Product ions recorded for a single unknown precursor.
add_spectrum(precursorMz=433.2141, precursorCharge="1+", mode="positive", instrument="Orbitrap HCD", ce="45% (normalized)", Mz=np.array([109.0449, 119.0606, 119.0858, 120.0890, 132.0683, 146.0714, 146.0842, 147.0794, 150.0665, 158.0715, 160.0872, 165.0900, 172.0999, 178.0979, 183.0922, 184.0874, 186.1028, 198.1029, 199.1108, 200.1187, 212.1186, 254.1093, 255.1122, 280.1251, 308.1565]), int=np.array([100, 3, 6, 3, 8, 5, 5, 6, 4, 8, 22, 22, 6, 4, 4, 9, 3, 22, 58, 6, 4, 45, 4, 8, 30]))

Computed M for [M+H]+: 433.2141 - 1.0073 = 432.2068
Mass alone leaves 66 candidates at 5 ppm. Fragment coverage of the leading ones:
C16H29FN8O3S +0.2 ppm, 79%
C16H26F6N6O -0.9 ppm, 75%
C24H25FN6O -1.3 ppm, 99%
C16H27ClF2N10 -2.0 ppm, 78%
C19H28N8O2S +2.8 ppm, 75%
C24H25FN6O explains the most fragment signal, so it is taken as the formula (-1.3 ppm, 15 rings plus double bonds).
Candidate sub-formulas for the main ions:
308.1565 C19H19FN3+, loss of C5H7N3O
254.1093 C15H13FN3+, loss of C9H13N3O
198.1029 C12H12N3+, loss of C12H14FN3O
160.0872 C9H10N3+, loss of C15H16FN3O
109.0449 C7H6F+, loss of C17H20N6O; fluorobenzyl
Q: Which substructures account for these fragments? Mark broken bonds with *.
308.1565 *C1CCN(c2nc3ccccc3n2Cc2ccc(F)cc2)CC1
198.1029 *C1CCN(c2nc3ccccc3n2*)CC1
109.0449 *Cc1ccc(F)cc1
Class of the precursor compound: Benzimidazoles
Final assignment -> Mizolastine, C24H25FN6O, CN(c1nccc(=O)[nH]1)C1CCN(c2nc3ccccc3n2Cc2ccc(F)cc2)CC1
